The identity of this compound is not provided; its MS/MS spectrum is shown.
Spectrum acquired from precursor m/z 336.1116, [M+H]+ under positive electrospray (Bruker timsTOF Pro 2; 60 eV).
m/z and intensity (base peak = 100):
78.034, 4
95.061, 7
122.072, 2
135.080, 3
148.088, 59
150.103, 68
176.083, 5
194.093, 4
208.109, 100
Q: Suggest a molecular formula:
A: C16H18ClN3O3
Q: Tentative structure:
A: COC(=O)C1CCn2c(nnc2C(C)Oc2cccc(Cl)c2)C1
